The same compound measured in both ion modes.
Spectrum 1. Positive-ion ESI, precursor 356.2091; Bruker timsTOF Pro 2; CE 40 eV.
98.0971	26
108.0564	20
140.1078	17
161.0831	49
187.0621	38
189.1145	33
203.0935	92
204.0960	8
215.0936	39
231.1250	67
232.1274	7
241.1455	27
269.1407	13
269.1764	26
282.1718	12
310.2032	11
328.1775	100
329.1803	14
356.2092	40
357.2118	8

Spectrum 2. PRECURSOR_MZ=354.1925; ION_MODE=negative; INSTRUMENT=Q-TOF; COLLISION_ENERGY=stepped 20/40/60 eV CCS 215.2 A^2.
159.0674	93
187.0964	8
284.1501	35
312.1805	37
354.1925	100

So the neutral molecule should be 355.2018 from 356.2091 as [M+H]+; 355.1998 from 354.1925 as [M-H]-.
1. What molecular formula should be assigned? C19H25N5O2
2. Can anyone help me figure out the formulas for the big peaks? from the [M-H]- precursor, 312.1805 C17H22N5O-; 284.1501 C15H18N5O-; 159.0674 C8H7N4-
3. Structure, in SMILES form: C1CCCC1C(NC(C)=O)C(=O)Nc1ccc2nnc(C3CCC3)n2c1
4. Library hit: N-{3-cyclobutyl-[1,2,4]triazolo[4,3-a]pyridin-6-yl}-2-cyclopentyl-2-acetamidoacetamide
